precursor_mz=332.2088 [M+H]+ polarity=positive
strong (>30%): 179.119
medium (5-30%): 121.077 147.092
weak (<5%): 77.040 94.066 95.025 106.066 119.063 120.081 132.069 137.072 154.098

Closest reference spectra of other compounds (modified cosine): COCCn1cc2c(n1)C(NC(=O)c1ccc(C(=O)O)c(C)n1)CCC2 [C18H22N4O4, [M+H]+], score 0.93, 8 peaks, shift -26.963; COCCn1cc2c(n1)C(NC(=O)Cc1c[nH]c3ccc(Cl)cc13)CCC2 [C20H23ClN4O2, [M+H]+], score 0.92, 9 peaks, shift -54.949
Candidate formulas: C14H26FN5O3 (-1.3 ppm), C17H25N5O2 (+2.1 ppm), C14H29ClF3N3 (+4.0 ppm), C12H25F4N5O (+6.0 ppm); 16 CHNOPSFCl formulas within 10 ppm
MolecularFormula: C17H25N5O2
Molecular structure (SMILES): COCCn1cc2c(n1)C(NC(=O)c1cn(C(C)C)cn1)CCC2
Compound: N-[2-(2-methoxyethyl)-4,5,6,7-tetrahydro-2H-indazol-7-yl]-1-(propan-2-yl)-1H-imidazole-4-carboxamide
MS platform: Bruker timsTOF Pro 2
Collision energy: 20/40/60 eV combined
CCS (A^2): 184.2
